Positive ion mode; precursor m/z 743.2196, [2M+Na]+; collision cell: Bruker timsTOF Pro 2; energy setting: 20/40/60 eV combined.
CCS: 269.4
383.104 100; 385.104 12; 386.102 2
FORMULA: C18H20N2O4S
